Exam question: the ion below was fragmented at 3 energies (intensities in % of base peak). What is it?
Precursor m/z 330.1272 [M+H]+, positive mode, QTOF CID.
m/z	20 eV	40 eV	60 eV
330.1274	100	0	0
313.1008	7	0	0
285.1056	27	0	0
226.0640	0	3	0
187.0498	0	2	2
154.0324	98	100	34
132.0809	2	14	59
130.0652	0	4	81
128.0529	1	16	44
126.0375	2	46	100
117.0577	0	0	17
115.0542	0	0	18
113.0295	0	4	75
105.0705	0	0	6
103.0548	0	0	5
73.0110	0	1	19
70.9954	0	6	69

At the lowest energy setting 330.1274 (C17H20N3O2S+) is the base peak; at the highest, 126.0375 (C6H8NS+) is.
Question: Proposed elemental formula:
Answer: C17H19N3O2S
Question: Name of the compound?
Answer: (3S)-2-(2-ethyl-4-methyl-1,3-thiazole-5-carbonyl)-1,2,3,4-tetrahydroisoquinoline-3-carboxamide
Question: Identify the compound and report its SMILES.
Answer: CCc1nc(C)c(C(=O)N2Cc3ccccc3CC2C(N)=O)s1
